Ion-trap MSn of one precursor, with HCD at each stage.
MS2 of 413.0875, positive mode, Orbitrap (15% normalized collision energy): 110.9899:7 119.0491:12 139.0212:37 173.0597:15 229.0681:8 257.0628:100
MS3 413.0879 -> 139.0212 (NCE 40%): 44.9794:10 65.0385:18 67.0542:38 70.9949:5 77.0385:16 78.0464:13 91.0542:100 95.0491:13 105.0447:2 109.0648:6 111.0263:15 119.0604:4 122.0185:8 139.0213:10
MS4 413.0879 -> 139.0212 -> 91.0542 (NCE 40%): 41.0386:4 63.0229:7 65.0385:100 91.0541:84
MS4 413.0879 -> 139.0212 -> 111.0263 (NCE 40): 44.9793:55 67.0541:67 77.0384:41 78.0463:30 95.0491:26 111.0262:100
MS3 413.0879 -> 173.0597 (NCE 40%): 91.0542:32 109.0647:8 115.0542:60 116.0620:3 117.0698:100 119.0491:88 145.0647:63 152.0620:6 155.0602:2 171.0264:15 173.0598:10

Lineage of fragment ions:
C22H21O4S2+ -(C15H14O3S)-> C7H7OS+ -(OS)-> C7H7+
C22H21O4S2+ -(C15H14O3S)-> C7H7OS+ -(CO)-> C6H7S+
C22H21O4S2+ -(C11H12O2S2)-> C11H9O2+
Q: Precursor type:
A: [M+H]+
Q: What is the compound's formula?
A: C22H20O4S2
Q: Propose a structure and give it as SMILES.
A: Cc1ccc(C(=O)C(CC(=O)c2ccsc2)S(=O)(=O)c2ccc(C)cc2)cc1
Q: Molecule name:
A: 1-(4-methylphenyl)-2-[(4-methylphenyl)sulfonyl]-4-(3-thienyl)-1,4-butanedione
